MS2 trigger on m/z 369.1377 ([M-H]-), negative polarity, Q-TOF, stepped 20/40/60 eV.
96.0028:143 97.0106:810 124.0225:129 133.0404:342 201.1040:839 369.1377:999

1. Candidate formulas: C18H27Cl2F3 (+2.1 ppm), C15H24F2O8 (+2.8 ppm), C19H22N4O2S (-3.7 ppm), C14H17F3N8O (-7.5 ppm), C16H20F6N2O (-8.1 ppm); 87 CHNOPSFCl formulas within 10 ppm
2. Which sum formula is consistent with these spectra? C19H22N4O2S
3. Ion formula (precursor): C19H21N4O2S-
4. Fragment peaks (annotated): 201.1040 C12H13N2O-, 133.0404 C7H5N2O-, 96.0028 C5H4S-
5. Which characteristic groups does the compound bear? amide, aniline nitrogen, benzene ring, piperidine, thiazole
6. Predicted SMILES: NC(=O)C1CCN(c2ccccc2NC(=O)c2scnc2C2CC2)CC1
